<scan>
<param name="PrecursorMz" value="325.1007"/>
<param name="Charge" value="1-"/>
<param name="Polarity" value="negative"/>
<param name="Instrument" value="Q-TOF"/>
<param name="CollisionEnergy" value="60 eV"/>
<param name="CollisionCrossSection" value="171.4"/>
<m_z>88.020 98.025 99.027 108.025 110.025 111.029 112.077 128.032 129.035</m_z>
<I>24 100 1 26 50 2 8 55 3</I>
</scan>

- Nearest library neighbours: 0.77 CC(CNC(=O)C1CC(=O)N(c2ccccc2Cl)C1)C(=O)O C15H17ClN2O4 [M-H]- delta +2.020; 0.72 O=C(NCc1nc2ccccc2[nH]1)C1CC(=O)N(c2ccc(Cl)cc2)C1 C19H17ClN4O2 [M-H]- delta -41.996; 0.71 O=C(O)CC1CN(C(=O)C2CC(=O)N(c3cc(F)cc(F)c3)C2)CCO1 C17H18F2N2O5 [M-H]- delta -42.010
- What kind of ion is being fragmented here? [M-H]-
- Elemental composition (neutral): C15H16F2N2O4
- Annotate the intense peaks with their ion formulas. 128.032 C6H4F2N-; 112.077 C6H10NO-; 108.025 C6H3FN-; 98.025 C4H4NO2-; 88.020 C6H2N-
- Annotated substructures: carboxylic acid, amide, lactam, benzene ring, aryl fluoride
- Identify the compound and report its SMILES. O=C(O)CCCNC(=O)C1CC(=O)N(c2cc(F)cc(F)c2)C1
- Substance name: 4-{[1-(3,5-difluorophenyl)-5-oxopyrrolidin-3-yl]formamido}butanoic acid
